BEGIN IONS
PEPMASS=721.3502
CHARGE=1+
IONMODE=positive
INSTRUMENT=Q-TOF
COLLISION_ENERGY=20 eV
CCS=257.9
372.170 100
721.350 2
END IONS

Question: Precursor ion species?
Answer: [2M+Na]+
Question: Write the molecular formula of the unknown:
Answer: C18H24FN3O3
Question: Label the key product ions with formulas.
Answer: 372.170 C18H24FN3NaO3+
